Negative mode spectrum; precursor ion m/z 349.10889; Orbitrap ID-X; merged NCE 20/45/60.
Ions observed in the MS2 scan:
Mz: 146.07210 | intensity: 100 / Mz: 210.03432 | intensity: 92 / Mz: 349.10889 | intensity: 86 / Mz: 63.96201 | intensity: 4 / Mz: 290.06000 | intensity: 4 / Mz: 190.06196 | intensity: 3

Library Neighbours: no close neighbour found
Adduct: [M-H]-
Candidate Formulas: C14H18N6O3S (+0.2 ppm), C10H22F3N4O2PS (+2.4 ppm), C15H11FN10 (+2.7 ppm), C11H16F2N6O5 (+3.3 ppm), C12H25Cl2FN2O4 (-3.9 ppm); 47 CHNOPSFCl formulas within 5 ppm
Formula: C14H18N6O3S
Fragments: 210.03432 C8H8N3O2S-, 146.07210 C8H8N3-, 63.96201 O2S-
Smiles: COCCn1cc(NS(=O)(=O)c2cnc3c(c2)c(C)nn3C)cn1
